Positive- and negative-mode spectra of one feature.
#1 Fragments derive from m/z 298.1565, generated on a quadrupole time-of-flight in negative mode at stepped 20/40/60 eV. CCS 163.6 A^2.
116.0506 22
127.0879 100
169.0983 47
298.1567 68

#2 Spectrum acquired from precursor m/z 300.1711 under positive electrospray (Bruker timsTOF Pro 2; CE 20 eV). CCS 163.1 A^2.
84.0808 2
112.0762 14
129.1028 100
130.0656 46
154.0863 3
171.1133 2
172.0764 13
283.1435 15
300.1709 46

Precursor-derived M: 299.1638 from 298.1565 as [M-H]-; 299.1638 from 300.1711 as [M+H]+.
1. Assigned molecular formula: C17H21N3O2
2. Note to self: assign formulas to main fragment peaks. from the [M+H]+ precursor, 283.1435 C17H19N2O2+; 172.0764 C11H10NO+; 130.0656 C9H8N+; 129.1028 C6H13N2O+; 112.0762 C6H10NO+
3. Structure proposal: NC(=O)C1CCCN(C(=O)CCc2c[nH]c3ccccc23)C1
